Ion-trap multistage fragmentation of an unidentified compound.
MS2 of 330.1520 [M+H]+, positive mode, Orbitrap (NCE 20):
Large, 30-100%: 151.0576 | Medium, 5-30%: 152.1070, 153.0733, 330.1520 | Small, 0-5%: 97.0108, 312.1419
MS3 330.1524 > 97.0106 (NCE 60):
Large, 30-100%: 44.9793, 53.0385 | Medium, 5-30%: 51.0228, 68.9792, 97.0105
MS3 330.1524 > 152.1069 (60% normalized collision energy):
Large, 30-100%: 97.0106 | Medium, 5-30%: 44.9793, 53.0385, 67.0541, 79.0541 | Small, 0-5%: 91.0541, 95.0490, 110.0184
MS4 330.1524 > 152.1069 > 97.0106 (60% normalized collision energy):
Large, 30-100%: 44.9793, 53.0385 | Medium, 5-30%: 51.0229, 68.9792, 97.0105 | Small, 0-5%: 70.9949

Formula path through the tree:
C19H24NO2S+ -(C14H19NO2)-> C5H5S+
C19H24NO2S+ -(C10H10OS)-> C9H14NO+
Q: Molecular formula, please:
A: C19H23NO2S
Q: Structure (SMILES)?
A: c1cc(CCNC(=O)C2(c3cccs3)CCCC2)cc(OC)c1
